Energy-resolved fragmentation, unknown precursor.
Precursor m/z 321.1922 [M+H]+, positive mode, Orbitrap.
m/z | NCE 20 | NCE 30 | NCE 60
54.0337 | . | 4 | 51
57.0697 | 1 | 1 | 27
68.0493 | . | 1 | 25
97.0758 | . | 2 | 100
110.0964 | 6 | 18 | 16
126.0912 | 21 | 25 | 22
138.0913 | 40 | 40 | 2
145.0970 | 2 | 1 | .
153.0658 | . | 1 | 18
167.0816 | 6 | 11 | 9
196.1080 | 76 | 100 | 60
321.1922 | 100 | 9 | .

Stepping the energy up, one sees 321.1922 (C16H25N4O3+) lose its lead to 97.0758 (C5H9N2+).
- Main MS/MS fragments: 196.1080 C9H14N3O2+, 167.0816 C8H11N2O2+, 153.0658 C7H9N2O2+, 138.0913 C8H12NO+, 126.0912 C7H12NO+, 110.0964 C7H12N+, 97.0758 C5H9N2+, 68.0493 C4H6N+
- What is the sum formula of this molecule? C16H24N4O3
- SMILES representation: CCN1C(=O)C2CN(Cc3nc(C(C)(C)C)co3)CCN2C1=O
